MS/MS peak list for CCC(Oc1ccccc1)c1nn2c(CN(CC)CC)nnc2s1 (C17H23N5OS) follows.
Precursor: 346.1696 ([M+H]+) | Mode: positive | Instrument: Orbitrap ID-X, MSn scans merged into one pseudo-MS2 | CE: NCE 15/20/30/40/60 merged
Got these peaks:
m/z 58.0649; 7 | 66.0337; 4 | 86.0598; 5 | 86.0960; 100 | 107.0601; 3 | 180.1130; 4 | 209.1396; 38 | 346.1679; 14
